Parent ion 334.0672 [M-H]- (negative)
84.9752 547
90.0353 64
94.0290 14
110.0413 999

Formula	C15H14FN3O3S
Precursor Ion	C15H13FN3O3S-
Fragments	110.0413 C6H5FN-; 90.0353 C6H4N-; 84.9752 C3HOS-
Smiles	n1oc(C(=O)N2CSCC2C(=O)Nc2cccc(F)c2)cc1C
Instrument	Bruker timsTOF Pro 2
Collision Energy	60 eV
Ccs	173.8
